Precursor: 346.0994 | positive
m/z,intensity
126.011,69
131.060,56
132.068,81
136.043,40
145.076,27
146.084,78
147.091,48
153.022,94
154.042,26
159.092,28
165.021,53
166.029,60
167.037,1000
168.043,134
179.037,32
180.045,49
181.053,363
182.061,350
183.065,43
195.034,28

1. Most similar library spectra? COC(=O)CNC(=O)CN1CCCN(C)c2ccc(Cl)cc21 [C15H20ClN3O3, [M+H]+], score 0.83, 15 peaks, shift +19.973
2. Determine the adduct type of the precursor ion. [M+H]+
3. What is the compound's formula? C14H20ClN3O3S
4. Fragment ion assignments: 181.053 C9H10ClN2+; 167.037 C8H8ClN2+; 153.022 C7H6ClN2+
5. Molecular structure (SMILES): CCS(=O)(=O)N(C)CC(=O)N1CCN(C)c2ccc(Cl)cc21
6. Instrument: Bruker timsTOF Pro 2
7. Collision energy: 60 eV
8. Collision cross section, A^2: 169.6
